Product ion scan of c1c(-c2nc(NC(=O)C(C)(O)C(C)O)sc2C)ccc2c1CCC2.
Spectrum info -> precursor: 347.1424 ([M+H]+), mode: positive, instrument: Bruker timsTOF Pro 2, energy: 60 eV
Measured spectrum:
strong (>30%): 161.0424
medium (5-30%): 257.0751 231.0959 155.0848 174.0492 187.0582 156.0919 173.0424
Collision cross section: 191.2
